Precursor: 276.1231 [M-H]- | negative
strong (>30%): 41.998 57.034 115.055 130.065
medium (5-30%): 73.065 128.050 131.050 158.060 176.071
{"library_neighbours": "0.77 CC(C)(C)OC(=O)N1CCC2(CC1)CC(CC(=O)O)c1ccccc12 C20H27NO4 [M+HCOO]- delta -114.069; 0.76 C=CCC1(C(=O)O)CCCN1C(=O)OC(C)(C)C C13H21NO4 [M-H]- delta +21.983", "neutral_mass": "277.1314", "formula": "C15H19NO4", "smiles": "CC(C)(C)OC(=O)N1Cc2ccccc2CC1C(=O)O", "name": "Boc-D-Tic-OH", "instrument": "Orbitrap ID-X", "collision_energy": "NCE 60%"}
